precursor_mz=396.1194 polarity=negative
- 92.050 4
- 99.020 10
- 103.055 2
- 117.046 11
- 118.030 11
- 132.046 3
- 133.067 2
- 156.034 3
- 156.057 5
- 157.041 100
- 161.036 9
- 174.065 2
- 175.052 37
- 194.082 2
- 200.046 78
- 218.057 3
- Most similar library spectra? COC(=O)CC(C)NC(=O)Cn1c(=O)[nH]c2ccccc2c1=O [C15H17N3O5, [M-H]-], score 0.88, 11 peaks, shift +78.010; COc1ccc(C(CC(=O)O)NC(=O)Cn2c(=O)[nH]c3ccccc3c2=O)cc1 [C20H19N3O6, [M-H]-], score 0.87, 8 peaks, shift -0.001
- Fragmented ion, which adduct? [M-H]-
- Formula: C20H19N3O6
- Determine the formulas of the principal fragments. 200.046 C10H6N3O2-; 175.052 C9H7N2O2-; 157.041 C9H5N2O-
- Structure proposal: COc1cccc(C(CC(=O)O)NC(=O)Cn2c(=O)[nH]c3ccccc3c2=O)c1
- Instrument: Bruker timsTOF Pro 2
- Which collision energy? 60 eV
- CCS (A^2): 189.0
